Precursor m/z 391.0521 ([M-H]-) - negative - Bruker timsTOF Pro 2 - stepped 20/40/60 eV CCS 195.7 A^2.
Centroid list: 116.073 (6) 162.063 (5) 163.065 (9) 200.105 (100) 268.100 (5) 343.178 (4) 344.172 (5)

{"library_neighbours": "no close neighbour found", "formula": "C15H17BrN6O2", "rdbe": "10", "smiles": "Cc1cc(Br)ccc1C(=O)N1CCN(C(=O)Cn2cnnn2)CC1", "name": "1-[4-(4-bromo-2-methylbenzoyl)piperazin-1-yl]-2-(1H-1,2,3,4-tetrazol-1-yl)ethan-1-one"}
